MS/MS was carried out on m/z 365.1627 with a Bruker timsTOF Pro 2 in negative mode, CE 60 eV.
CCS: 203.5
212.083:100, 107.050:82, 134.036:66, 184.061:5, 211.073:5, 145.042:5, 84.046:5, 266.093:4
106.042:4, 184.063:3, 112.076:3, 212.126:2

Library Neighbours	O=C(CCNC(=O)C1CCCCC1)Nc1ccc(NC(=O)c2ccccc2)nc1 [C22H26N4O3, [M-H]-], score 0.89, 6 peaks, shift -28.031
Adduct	[M-H]-
Formula	C20H22N4O3
Smiles	CCC(=O)N1CCC(C(=O)Nc2ccc(NC(=O)c3ccccc3)nc2)C1
